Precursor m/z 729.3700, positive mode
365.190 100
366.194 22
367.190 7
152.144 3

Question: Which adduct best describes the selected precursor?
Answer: [2M+H]+
Question: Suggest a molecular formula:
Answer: C19H28N2O3S
Question: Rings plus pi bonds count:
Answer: 7
Question: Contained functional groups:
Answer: amide, sulfone, tertiary amine, benzene ring, piperidine
Question: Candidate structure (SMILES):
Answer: C1(NC(=O)c2ccc(C)c(S(C)(=O)=O)c2)CCN(C2CCCC2)CC1
Question: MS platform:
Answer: Bruker timsTOF Pro 2
Question: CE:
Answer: 20/40/60 eV combined
Question: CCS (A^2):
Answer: 274.0
